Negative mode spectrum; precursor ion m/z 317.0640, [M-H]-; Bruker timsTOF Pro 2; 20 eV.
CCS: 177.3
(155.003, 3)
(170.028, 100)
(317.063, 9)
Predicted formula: C12H18N2O4S2
Formula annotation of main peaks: 170.028 C7H8NO2S-, 155.003 C6H5NO2S-
SMILES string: COC(=O)c1nc(CCNS(=O)(=O)C2(C)CC2)sc1C
